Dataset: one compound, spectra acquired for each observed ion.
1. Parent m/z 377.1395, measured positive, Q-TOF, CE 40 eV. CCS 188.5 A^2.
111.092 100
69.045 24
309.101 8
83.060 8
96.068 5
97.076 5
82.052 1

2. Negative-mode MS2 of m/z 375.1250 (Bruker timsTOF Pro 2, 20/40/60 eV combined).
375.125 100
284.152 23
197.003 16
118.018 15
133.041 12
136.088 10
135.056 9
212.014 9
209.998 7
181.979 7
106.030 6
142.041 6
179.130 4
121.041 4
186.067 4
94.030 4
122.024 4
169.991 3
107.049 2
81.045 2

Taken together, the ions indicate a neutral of 376.1322 from 377.1395 as [M+H]+; 376.1323 from 375.1250 as [M-H]-.
Top-ranked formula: C16H20N6O3S
Fragmentation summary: from the [M+H]+ precursor, 309.101 C13H17N4O3S+, 111.092 C6H11N2+, 96.068 C5H8N2+, 83.060 C4H7N2+, 69.045 C3H5N2+
Translate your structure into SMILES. CCN1CCN(S(=O)(=O)c2cnc3onc(C)c3c2)CC1c1ncc[nH]1
